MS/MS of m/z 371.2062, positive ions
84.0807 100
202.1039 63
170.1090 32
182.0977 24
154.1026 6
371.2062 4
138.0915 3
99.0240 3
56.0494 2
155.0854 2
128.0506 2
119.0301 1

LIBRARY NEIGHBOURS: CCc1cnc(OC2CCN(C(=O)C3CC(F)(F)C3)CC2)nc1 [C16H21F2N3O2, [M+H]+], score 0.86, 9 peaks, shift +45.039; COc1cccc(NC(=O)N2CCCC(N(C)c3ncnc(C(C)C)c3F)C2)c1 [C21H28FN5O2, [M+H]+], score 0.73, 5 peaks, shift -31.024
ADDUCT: [M+H]+
NEUTRAL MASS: 370.1980
CANDIDATE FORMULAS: C15H26F4N4O2 (-0.7 ppm), C13H31N4O6P (+2.2 ppm), C18H25F3N4O (+2.4 ppm), C20H34O2S2 (-3.0 ppm), C16H30N6S2 (+4.3 ppm); 29 CHNOPSFCl formulas within 5 ppm
FORMULA: C18H25F3N4O
PRECURSOR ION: C18H26F3N4O+
SMILES: CC(C)c1ncnc(N(C)C2CCCN(C(=O)C3CC(F)(F)C3)C2)c1F
INSTRUMENT: Orbitrap ID-X
COLLISION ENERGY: NCE 45
